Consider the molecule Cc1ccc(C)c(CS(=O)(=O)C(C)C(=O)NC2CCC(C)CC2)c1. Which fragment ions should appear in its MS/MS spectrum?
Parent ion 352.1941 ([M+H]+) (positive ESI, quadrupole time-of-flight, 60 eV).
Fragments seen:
**ABUNDANT** 91.055 / 119.087
**LESS ABUNDANT** 77.039 / 103.055 / 104.063 / 117.071
**LOW ABUNDANCE** 79.055 / 93.071 / 115.055
Ion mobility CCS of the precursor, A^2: 182.3
